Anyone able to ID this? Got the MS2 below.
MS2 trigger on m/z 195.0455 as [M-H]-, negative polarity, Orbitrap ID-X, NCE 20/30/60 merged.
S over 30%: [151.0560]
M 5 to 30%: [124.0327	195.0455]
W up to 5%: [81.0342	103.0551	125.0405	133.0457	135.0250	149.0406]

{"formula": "C10H9FO3", "smiles": "O=C(O)C1CCc2ccc(F)cc2O1"}
